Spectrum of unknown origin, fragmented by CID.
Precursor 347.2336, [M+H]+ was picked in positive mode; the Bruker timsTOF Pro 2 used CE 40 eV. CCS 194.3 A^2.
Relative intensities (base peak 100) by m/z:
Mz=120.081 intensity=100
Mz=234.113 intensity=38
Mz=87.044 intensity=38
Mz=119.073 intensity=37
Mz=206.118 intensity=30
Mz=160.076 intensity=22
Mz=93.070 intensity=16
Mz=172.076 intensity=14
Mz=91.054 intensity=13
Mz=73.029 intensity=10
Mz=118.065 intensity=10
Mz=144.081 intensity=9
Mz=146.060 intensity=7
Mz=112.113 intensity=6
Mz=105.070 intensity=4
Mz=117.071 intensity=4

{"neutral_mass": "346.2256", "precursor_ion": "C20H31N2O3+", "fragments": "234.113 C13H16NO3+; 120.081 C8H10N+; 87.044 C4H7O2+", "diagnostic_ions": "91.054 = benzyl/tropylium", "formula": "C20H30N2O3", "rdbe": "7", "groups": "amide; tertiary amine; benzene ring; piperidine", "smiles": "CC1CC(C)CN(Cc2ccc(CNC(=O)C3COCCO3)cc2)C1"}
